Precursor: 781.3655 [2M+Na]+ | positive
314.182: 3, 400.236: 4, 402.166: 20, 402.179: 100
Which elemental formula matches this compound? C22H25N3O3. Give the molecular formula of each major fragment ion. 402.179 C22H25N3NaO3+. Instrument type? Bruker timsTOF Pro 2. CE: 20/40/60 eV combined. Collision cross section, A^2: 281.2.
